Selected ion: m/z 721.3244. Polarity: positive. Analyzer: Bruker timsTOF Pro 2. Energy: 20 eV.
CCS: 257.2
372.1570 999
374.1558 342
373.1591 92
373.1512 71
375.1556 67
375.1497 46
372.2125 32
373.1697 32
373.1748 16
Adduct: [2M+Na]+
Neutral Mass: 349.1669
Formula: C17H24ClN5O
